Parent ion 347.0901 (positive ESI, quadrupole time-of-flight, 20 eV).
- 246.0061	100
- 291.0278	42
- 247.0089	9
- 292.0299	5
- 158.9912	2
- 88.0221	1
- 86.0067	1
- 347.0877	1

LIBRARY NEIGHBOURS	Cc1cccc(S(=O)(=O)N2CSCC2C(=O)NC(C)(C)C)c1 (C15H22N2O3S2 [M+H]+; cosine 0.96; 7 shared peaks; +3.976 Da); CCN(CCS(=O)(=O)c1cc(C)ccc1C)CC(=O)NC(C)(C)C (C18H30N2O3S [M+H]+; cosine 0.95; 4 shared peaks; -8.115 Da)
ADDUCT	[M+H]+
FORMULA	C14H19FN2O3S2
SMILES	CC(C)(C)NC(=O)C1CSCN1S(=O)(=O)c1cccc(F)c1
NAME	N-tert-butyl-3-(3-fluorobenzenesulfonyl)-1,3-thiazolidine-4-carboxamide
